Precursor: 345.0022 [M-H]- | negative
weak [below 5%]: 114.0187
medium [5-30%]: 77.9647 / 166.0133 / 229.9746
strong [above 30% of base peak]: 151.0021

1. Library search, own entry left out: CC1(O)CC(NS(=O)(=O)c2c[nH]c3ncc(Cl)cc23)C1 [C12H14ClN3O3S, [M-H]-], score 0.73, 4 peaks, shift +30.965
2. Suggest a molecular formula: C12H11FN2O5S2
3. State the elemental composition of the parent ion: C12H10FN2O5S2-
4. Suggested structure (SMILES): c1c(F)ccc2sc(S(=O)(=O)NC(CC(N)=O)C(=O)O)cc12
5. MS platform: Bruker timsTOF Pro 2
6. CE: 40 eV
7. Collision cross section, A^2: 182.1
